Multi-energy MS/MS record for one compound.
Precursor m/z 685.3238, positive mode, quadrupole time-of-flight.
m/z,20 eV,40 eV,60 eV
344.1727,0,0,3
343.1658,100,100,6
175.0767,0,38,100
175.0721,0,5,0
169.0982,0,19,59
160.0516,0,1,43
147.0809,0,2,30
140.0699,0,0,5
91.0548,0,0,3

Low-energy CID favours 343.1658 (C19H23N2O4+), whereas high-energy CID favours 175.0767 (C11H11O2+).
What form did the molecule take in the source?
[2M+H]+
Fragment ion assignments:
343.1658 C19H23N2O4+, 175.0767 C11H11O2+, 169.0982 C8H13N2O2+, 147.0809 C10H11O+
Which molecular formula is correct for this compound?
C19H22N2O4
Putative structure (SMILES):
COCc1cc(C2CN(C(=O)C3CC3c3ccccc3OC)C2)no1
